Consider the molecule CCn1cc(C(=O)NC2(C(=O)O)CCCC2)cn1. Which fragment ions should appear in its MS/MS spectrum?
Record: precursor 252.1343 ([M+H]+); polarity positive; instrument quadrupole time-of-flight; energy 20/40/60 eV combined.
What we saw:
(67.0547,2), (68.0132,8), (84.0810,20), (95.0247,66), (96.0450,6), (97.0770,3), (123.0560,100), (140.0825,9), (206.1291,18), (252.1346,51)
Ion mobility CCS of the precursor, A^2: 164.4
